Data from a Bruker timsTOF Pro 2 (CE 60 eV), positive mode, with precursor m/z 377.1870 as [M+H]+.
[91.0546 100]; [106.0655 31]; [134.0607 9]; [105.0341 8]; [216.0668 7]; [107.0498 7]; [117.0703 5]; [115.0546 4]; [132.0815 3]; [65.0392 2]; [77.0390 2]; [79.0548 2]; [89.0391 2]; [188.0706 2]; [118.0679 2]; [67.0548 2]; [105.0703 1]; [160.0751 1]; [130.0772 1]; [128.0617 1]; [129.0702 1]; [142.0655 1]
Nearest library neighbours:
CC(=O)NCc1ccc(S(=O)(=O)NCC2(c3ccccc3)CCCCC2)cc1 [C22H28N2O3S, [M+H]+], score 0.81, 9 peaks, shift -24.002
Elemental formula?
C23H24N2O3
What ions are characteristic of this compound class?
105.0341 = benzoyl; 91.0546 = benzyl/tropylium
Please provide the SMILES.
O=C(NCC1(c2ccccc2)CCC1)c1ccc(CN2C(=O)CCC2=O)cc1
